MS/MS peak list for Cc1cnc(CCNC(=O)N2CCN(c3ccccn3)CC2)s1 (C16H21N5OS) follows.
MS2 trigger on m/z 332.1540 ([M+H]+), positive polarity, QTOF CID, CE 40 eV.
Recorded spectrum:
Product m/z	73.0120	113.0301	121.0770	126.0380	147.0921	148.0884	164.1190	169.0437	190.0984
abundance	43	35	407	732	47	22	184	1000	42
ann	-	C5H7NS+	C7H9N2+	C6H8NS+	C9H11N2+	C8H10N3+	C9H14N3+	C7H9N2OS+	C10H12N3O+
